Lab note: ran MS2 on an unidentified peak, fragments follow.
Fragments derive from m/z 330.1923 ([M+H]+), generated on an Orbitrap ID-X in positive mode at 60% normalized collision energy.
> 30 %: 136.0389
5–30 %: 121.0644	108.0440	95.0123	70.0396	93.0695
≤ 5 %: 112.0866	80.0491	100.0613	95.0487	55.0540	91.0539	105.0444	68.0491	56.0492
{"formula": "C17H23N5O2", "groups": "amide, methoxy, pyridine, piperidine", "smiles": "CCCn1cnnc1C1CCCCN1C(=O)c1ccc(OC)nc1"}
